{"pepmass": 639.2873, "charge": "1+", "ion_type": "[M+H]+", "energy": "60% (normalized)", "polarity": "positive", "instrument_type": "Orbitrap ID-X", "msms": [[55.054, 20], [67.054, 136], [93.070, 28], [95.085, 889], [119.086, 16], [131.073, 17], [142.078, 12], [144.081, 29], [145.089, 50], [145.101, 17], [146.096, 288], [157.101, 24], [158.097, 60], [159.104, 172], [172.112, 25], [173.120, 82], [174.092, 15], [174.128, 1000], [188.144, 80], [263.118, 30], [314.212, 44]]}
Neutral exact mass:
638.2804
Which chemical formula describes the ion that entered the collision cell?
C31H37F6N6O2+
Annotated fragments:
174.128 C12H16N+; 146.096 C10H12N+; 95.085 C7H11+
Which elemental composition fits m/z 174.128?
C12H16N+
If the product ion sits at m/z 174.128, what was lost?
C19H21F6N5O2
Elemental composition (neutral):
C31H36F6N6O2
Rings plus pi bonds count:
14
Which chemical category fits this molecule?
Benzazepines
List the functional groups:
carboxylic acid; aniline nitrogen; benzene ring; trifluoromethyl
Title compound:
Evacetrapib
Connectivity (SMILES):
Cc1cc(C)c2c(c1)C(N(Cc1cc(C(F)(F)F)cc(C(F)(F)F)c1)c1nnn(C)n1)CCCN2CC1CCC(C(=O)O)CC1
